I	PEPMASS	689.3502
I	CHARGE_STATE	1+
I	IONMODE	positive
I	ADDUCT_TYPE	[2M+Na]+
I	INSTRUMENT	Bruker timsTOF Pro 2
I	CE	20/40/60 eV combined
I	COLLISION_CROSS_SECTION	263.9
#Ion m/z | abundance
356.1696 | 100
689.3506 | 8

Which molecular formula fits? C16H23N5O3
Identify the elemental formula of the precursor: C32H46N10NaO6+
Write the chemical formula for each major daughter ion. 356.1696 C16H23N5NaO3+
